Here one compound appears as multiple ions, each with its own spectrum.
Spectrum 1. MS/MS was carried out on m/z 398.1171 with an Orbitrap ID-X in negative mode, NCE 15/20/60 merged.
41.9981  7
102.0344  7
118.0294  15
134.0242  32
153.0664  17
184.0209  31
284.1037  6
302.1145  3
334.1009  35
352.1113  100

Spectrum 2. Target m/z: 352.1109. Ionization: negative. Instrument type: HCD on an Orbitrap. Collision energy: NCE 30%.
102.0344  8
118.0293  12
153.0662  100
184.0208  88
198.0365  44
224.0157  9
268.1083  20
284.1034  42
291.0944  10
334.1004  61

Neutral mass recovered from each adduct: 353.1189 from 398.1171 as [M+HCOO]-, 353.1182 from 352.1109 as [M-H]-.
Question: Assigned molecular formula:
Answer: C16H17F2N3O4
Question: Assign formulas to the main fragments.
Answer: from the [M+HCOO]- precursor, 352.1113 C16H16F2N3O4-, 334.1009 C16H14F2N3O3-, 153.0664 C7H9N2O2-, 134.0242 C7H4NO2-, 118.0294 C7H4NO-
Question: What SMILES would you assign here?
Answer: NC(=O)C1(NC(=O)CN2C(=O)C(F)(F)Oc3ccccc32)CCCC1
